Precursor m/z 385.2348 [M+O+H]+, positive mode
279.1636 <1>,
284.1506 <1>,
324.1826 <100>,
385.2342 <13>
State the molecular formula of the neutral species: C20H28N6O
How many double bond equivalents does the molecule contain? 10
Annotation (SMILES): Cc1cncc(CNC(=O)c2nc(C)c(C)c(N3CCC(N(C)C)C3)n2)c1
Instrument: Bruker timsTOF Pro 2
Collision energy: 20 eV
CCS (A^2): 200.6
